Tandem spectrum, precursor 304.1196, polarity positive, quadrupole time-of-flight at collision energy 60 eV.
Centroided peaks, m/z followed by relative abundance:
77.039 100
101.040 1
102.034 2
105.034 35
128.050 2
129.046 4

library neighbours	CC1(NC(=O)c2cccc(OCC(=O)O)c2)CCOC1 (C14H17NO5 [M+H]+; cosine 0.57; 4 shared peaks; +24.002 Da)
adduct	[M+H]+
candidate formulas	C9H15ClFN9 (+0.1 ppm), C17H13N5O (+1.0 ppm), C11H20F3NO3S (+2.4 ppm), C9H17N7O3S (+3.2 ppm), C12H19FN3O3P (-8.2 ppm); 35 CHNOPSFCl formulas within 10 ppm
formula	C17H13N5O
fragments	105.034 C7H5O+; 77.039 C6H5+
smiles	O=C(NCc1nc2c3ccccc3ncn2n1)c1ccccc1
